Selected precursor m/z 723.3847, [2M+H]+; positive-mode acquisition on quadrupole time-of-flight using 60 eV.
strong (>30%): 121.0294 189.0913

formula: C20H27NO5
name: 3-{1-[4-(cyclopentyloxy)phenyl]-N-(oxan-4-yl)formamido}propanoic acid
smiles: O=C(O)CCN(C(=O)c1ccc(OC2CCCC2)cc1)C1CCOCC1
